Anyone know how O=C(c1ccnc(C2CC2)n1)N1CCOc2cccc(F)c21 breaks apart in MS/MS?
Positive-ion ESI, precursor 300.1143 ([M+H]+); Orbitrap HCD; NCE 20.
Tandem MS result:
Mass: 300.1144, 119.0600
rel. int.: 100, 23
